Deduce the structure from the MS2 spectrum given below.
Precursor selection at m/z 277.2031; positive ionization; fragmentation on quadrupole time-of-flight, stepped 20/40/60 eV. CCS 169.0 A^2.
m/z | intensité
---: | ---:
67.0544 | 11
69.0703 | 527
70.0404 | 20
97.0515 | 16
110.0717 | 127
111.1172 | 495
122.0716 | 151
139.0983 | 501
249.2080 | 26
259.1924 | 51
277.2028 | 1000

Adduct [M+H]+ -> M = 277.2031 - 1.0073 = 276.1958 Da
8 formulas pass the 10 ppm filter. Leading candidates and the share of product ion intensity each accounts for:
C12H25FN4O2 -1.2 ppm, 55%
C15H24N4O +2.9 ppm, 100%
C8H21FN10 +8.5 ppm, 88%
C12H28N4OS -9.3 ppm, 55%
Flag: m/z 259.1924 has no C8H21FN10-derived formula; C15H24N4O gives C15H23N4+.
Taking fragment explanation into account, C15H24N4O ranks highest (+2.9 ppm; RDBE 6).
Formulas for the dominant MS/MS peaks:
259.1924 C15H23N4+, loss of water (H2O)
139.0983 C6H11N4+, loss of C9H14O
122.0716 C6H8N3+, loss of C9H17NO
111.1172 C8H15+, loss of C7H10N4O
110.0717 C5H8N3+, loss of C10H17NO
69.0703 C5H9+, loss of C10H16N4O
Fragment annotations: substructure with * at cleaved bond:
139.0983 *NCc1nncn1C1CC1
122.0716 *Cc1nncn1C1CC1
111.1172 *C1(CC(C)C)CCC1
110.0717 *c1nncn1C1CC1
Answer: C15H24N4O, CC(C)CC1(C(=O)NCc2nncn2C2CC2)CCC1
